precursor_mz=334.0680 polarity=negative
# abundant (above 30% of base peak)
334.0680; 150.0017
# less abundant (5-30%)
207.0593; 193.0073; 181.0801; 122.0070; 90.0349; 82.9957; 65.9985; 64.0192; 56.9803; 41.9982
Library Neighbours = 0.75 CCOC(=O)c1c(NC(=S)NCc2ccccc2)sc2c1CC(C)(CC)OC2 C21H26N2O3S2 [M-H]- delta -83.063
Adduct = [M-H]-
Formula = C15H17N3O2S2
Fragments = 207.0593 C10H11N2OS-; 150.0017 C7H4NOS-; 41.9982 CNO-
Groups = amide, tertiary amine, thiophene
Smiles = CCN1CCc2c(sc(NC(=O)c3cccs3)c2C(N)=O)C1
Instrument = Orbitrap ID-X, MSn scans merged into one pseudo-MS2
Collision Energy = NCE 20/40/45/60 merged
